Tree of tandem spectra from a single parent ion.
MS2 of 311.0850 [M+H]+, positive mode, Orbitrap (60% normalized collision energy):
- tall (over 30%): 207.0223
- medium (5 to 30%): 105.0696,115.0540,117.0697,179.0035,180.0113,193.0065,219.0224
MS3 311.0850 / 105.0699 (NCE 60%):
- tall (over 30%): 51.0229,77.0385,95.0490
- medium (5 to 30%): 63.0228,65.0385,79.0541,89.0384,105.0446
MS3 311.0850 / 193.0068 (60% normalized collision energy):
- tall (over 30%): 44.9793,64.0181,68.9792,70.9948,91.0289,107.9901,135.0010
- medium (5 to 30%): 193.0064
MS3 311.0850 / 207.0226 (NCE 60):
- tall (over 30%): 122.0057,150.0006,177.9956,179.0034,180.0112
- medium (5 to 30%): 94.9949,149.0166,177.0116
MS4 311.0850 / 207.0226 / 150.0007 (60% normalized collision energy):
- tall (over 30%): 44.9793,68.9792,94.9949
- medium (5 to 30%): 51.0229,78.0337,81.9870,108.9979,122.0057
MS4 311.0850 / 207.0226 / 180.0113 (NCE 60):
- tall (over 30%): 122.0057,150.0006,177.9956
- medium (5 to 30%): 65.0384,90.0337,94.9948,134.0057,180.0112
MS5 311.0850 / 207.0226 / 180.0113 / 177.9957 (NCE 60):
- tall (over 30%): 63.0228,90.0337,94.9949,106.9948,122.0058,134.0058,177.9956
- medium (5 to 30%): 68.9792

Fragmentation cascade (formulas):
C17H15N2O2S+, minus C9H6N2O2S gives C8H9+
C17H15N2O2S+, minus C9H10 gives C8H5N2O2S+
C17H15N2O2S+, minus C8H8 gives C9H7N2O2S+, minus C2H3NO gives C7H4NOS+
C17H15N2O2S+, minus C8H8 gives C9H7N2O2S+, minus CHN gives C8H6NO2S+, minus H2 gives C8H4NO2S+
Q: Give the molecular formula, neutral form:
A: C17H14N2O2S
Q: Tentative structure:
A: C1Oc2cc3nc(N4CCc5ccccc5C4)sc3cc2O1
